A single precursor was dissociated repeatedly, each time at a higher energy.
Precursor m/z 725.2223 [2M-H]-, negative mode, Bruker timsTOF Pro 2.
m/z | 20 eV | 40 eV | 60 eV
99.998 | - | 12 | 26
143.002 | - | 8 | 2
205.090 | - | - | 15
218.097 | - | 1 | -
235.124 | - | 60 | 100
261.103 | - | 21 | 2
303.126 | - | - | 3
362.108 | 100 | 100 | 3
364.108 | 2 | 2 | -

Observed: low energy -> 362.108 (C19H16N5OS-) base peak; high energy -> 235.124 (C16H15N2-) base peak.
{"formula": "C19H17N5OS", "smiles": "O=C(NCC(c1ccccc1)c1c[nH]c2ccccc12)Nc1nncs1"}
